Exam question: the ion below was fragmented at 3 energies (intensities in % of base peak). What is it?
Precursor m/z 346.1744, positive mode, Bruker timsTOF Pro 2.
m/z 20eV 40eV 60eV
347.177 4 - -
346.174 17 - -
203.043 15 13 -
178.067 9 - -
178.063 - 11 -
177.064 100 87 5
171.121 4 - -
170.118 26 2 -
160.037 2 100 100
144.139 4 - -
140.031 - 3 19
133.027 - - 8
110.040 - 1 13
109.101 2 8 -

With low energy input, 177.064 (C7H8F3N2+) is the prominent product ion; with high energy input, 160.037 (C7H5F3N+) is.
1. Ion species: [M+H]+
2. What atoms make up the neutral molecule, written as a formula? C16H22F3N3O2
3. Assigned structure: CC1(C)CC(CNC(=O)NCc2cccc(C(F)(F)F)n2)CCO1
